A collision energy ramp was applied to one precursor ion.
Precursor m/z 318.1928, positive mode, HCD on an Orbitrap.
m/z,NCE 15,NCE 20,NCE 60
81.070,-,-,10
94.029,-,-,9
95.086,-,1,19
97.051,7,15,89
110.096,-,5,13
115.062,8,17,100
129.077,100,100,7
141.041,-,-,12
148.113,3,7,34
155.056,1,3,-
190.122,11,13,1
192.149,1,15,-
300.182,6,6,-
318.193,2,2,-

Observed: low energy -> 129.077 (C4H9N4O+) base peak; high energy -> 115.062 (C3H7N4O+) base peak.
ADDUCT	[M+H]+
FRAGMENTS	190.122 C12H16NO+, 148.113 C10H14N+, 141.041 C4H5N4O2+, 129.077 C4H9N4O+, 115.062 C3H7N4O+, 97.051 C3H5N4+, 95.086 C7H11+, 81.070 C6H9+
FORMULA	C16H23N5O2
SMILES	COCc1nc(NC(=O)CC2(n3cccc3)CCCCC2)n[nH]1
